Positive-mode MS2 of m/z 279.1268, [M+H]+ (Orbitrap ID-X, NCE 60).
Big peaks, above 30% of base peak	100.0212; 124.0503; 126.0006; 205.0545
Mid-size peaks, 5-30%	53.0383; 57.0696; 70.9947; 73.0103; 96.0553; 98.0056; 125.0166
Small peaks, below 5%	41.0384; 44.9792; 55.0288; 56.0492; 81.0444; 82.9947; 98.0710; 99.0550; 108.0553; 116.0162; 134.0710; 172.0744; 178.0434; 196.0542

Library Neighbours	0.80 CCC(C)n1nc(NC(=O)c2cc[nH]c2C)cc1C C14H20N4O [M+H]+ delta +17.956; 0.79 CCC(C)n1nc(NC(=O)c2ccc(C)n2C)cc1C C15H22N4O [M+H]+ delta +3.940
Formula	C13H18N4OS
Fragments	126.0006 C5H4NOS+; 124.0503 C5H6N3O+; 100.0212 C4H6NS+
Rdbe	7
Groups	amide, pyrazole, thiazole
Smiles	CCC(C)n1nc(NC(=O)c2scnc2C)cc1C
